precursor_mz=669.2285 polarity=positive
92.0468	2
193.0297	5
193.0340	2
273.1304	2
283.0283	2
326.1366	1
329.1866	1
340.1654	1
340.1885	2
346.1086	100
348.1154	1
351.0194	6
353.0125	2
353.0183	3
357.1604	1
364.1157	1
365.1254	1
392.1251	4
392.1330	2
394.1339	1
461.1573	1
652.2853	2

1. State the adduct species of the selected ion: [2M+Na]+
2. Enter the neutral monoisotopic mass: 323.1194
3. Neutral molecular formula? C14H15F2N5O2
4. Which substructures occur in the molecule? amide, benzene ring, aryl fluoride
5. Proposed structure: CC(C)c1nnnn1CC(=O)N1CCOc2c(F)ccc(F)c21
6. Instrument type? Bruker timsTOF Pro 2
7. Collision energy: 20/40/60 eV combined
8. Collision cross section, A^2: 241.8
